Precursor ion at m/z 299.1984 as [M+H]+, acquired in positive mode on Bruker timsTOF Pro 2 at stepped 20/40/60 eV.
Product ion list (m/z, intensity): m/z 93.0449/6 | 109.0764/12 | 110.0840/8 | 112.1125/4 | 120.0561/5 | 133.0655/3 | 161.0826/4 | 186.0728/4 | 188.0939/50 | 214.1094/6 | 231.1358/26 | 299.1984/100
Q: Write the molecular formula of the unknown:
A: C16H22N6
Q: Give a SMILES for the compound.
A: c1cnn(-c2cncc(N3CCN(C4CCCC4)CC3)n2)c1
